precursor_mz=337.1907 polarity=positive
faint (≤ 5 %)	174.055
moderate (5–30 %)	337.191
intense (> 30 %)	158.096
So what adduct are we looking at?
[M+H]+
Give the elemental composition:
C21H24N2O2
State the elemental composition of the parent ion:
C21H25N2O2+
Write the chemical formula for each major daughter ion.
174.055 C10H8NO2+, 158.096 C11H12N+
Please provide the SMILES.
CCOc1ccc(CC(=O)NCc2ccc3c(c2)cc(C)n3C)cc1
Instrument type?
Orbitrap ID-X
Which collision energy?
NCE 20
